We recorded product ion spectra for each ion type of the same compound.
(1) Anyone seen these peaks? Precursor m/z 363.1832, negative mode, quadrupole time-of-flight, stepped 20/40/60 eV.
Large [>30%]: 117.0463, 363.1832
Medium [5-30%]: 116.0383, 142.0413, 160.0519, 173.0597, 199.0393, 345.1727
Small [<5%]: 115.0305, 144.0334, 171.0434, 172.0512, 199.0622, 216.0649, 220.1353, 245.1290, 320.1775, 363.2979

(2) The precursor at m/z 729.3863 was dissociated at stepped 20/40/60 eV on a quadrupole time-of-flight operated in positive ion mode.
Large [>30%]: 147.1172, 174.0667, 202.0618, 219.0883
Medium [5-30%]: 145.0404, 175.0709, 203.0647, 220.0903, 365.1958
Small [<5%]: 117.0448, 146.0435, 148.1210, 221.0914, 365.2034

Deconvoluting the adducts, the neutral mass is 364.1905 from 363.1832 as [M-H]-, 364.1895 from 729.3863 as [2M+H]+.
{"formula": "C21H24N4O2", "fragments": "from the [M-H]- precursor, 345.1727 C21H21N4O-; 160.0519 C8H6N3O-; 142.0413 C8H4N3-; 117.0463 C7H5N2-; 116.0383 C7H4N2-", "smiles": "CCCc1ccc(C(C)N(CC(N)=O)C(=O)c2ccc3cc[nH]c3n2)cc1", "name": "2-{N-[1-(4-propylphenyl)ethyl]-1-{1H-pyrrolo[2,3-b]pyridin-6-yl}formamido}acetamide"}
